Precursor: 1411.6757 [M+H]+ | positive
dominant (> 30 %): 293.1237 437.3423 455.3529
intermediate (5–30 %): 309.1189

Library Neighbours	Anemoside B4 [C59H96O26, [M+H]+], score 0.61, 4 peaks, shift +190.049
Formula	C66H106O32
Class	Terpene glycosides
Groups	carboxylic acid; ester; alcohol; glycoside
Smiles	CC1OC(OC2C(C)OC(OC3C(OC(=O)C45CCC(C)(C)CC4C4=CCC6C7(C)CCC(OC8OC(C(=O)O)C(O)C(O)C8OC8OC(CO)C(O)C(OC9OC(C)C(O)C(O)C9O)C8O)C(C)(CO)C7CCC6(C)C4(C)CC5)OC(CO)C(O)C3O)C(O)C2O)C(O)C(O)C1O
Instrument	Orbitrap ID-X
Collision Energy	NCE 15%
